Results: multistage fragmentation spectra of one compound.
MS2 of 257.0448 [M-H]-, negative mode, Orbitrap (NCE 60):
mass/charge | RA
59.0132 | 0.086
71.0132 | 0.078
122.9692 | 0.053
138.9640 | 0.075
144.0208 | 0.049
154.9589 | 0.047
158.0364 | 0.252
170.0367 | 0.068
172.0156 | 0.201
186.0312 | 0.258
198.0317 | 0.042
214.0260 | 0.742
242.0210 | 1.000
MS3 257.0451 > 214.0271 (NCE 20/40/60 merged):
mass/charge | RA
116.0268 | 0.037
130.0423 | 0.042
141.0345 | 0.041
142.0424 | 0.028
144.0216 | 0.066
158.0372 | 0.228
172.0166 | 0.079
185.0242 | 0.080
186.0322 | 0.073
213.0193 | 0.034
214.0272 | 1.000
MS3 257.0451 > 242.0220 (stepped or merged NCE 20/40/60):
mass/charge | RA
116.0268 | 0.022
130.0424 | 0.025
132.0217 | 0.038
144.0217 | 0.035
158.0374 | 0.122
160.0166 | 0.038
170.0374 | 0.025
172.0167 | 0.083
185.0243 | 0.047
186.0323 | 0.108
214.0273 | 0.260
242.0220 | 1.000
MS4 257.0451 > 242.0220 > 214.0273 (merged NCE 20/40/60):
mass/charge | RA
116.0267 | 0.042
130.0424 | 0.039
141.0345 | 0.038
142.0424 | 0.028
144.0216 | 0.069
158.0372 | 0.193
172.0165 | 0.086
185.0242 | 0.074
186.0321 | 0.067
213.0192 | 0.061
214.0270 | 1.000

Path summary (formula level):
C14H9O5- -(C2H3O)-> C12H6O4-
C14H9O5- -(CH3)-> C13H6O5- -(CO)-> C12H6O4-
1. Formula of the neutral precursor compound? C14H10O5
2. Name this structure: Gentisin
3. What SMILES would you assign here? COc1cc(O)c2c(=O)c3cc(O)ccc3oc2c1
